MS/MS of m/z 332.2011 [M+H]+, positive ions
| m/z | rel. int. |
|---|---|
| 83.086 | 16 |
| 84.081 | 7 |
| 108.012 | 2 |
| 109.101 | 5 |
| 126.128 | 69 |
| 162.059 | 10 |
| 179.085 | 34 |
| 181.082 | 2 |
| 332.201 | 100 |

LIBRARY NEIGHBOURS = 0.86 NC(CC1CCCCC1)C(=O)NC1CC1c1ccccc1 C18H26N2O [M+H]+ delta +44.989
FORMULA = C15H29N3O3S
PRECURSOR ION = C15H30N3O3S+
GROUPS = amide, primary amine, sulfonamide, pyrrolidine
SMILES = CS(=O)(=O)N1CCC(CNC(=O)C(N)CC2CCCCC2)C1
INSTRUMENT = Bruker timsTOF Pro 2
COLLISION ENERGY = 20/40/60 eV combined
CCS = 179.2
